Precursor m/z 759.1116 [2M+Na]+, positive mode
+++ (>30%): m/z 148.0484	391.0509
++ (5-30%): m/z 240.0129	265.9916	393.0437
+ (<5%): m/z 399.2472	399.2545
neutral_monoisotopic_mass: 368.0613
Composition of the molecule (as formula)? C14H16N4O4S2
Annotate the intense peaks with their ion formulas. 265.9916 C9H9NNaO3S2+, 148.0484 C5H7N3NaO+
Top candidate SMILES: CC1CC(NC(=O)Nc2nccn(C)c2=O)c2ccsc2S1(=O)=O
Which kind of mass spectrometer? Bruker timsTOF Pro 2
Collision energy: 40 eV
Collision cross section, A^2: 267.0
